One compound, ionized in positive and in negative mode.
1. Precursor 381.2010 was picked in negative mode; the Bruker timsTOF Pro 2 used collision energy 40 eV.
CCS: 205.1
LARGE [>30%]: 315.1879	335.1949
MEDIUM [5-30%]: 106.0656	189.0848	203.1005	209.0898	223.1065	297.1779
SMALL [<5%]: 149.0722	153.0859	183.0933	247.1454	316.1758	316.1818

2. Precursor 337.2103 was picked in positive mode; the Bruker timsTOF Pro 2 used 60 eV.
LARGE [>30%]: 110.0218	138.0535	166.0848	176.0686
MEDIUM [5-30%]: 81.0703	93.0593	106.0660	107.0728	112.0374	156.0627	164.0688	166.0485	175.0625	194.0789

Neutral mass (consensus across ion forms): 336.2028 from 381.2010 as [M+HCOO]-; 336.2030 from 337.2103 as [M+H]+
- Elemental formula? C16H27F3N2O2
- Formula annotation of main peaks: from the [M+HCOO]- precursor, 335.1949 C16H26F3N2O2-, 315.1879 C16H25F2N2O2-, 297.1779 C16H23F2N2O-, 203.1005 C9H13F2N2O-, 189.0848 C8H11F2N2O-
- Structure, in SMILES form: O=C(NCC1(O)CCCCCC1)C1CCN(CC(F)(F)F)CC1
